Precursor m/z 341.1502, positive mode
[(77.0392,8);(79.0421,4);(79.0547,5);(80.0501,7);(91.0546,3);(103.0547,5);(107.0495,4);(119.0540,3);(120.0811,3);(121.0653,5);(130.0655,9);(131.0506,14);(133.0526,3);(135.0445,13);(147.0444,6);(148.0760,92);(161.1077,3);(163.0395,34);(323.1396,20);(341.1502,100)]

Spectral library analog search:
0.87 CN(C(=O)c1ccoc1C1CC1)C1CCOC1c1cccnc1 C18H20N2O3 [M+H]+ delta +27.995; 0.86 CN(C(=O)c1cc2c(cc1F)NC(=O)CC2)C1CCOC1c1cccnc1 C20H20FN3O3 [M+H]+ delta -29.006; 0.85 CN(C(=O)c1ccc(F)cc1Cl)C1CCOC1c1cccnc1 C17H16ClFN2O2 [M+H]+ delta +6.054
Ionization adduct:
[M+H]+
So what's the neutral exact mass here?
340.1423
Give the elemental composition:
C19H20N2O4
Assign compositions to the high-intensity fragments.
323.1396 C19H19N2O3+, 163.0395 C9H7O3+, 148.0760 C9H10NO+, 135.0445 C8H7O2+, 131.0506 C9H7O+, 130.0655 C9H8N+, 80.0501 C5H6N+, 77.0392 C6H5+
RDBE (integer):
11
Give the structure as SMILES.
CN(C(=O)c1cc(C)cc(C(=O)O)c1)C1CCOC1c1cccnc1
Instrument:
Bruker timsTOF Pro 2
CE:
stepped 20/40/60 eV
Collision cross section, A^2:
179.7
